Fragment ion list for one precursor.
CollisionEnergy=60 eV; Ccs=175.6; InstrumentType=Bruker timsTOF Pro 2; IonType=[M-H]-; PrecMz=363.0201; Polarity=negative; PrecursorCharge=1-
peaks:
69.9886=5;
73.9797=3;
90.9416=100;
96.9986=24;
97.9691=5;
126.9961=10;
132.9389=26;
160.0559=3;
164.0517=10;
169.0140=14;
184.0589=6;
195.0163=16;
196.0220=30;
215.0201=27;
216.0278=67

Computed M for [M-H]-: 363.0201 + 1.0073 = 364.0274
formula_candidates=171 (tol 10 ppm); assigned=C14H12ClF3N2O2S; error=+3.8 ppm; rdbe=8
So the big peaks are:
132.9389 C3ClNOS-, loss of C11H11F3NO
97.9691 C3NOS-, loss of C11H11ClF3NO
Match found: C14H12ClF3N2O2S / O=C(NCCC(c1ccccc1)C(F)(F)F)c1snc(O)c1Cl
